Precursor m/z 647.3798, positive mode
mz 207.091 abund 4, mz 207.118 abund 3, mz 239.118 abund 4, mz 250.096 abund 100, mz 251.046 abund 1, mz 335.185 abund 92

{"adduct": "[2M+Na]+", "neutral_mass": "312.1950", "formula": "C18H24N4O", "smiles": "N(C)(C(=O)NC(Cc1nccn1C)c1ccccc1)C1CCC1", "name": "3-cyclobutyl-3-methyl-1-[2-(1-methyl-1H-imidazol-2-yl)-1-phenylethyl]urea", "instrument": "Bruker timsTOF Pro 2", "collision_energy": "60 eV", "ccs": "259.6"}
